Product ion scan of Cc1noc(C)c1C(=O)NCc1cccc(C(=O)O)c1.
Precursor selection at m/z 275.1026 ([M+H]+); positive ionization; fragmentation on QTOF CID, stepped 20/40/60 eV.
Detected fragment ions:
257.093; 100
135.045; 79
77.039; 14
124.040; 11
107.050; 8
82.030; 6
275.104; 5
Collision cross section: 165.1
